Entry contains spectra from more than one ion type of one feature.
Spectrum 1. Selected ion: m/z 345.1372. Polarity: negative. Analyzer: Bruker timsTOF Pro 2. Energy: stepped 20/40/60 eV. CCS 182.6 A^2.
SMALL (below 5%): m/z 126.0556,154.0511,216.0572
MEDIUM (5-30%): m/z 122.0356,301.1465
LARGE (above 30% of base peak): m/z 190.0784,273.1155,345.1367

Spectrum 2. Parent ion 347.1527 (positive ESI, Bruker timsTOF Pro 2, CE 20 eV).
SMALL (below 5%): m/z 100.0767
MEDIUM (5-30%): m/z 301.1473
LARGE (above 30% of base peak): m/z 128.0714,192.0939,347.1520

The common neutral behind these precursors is 346.1445 from 345.1372 as [M-H]-; 346.1454 from 347.1527 as [M+H]+.
1. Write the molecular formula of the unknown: C17H19FN4O3
2. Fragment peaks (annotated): from the [M+H]+ precursor, 301.1473 C16H18FN4O+, 192.0939 C10H11FN3+, 128.0714 C6H10NO2+
3. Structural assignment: Cc1cc(NC(=O)CN2CCCC2C(=O)O)n(-c2ccc(F)cc2)n1
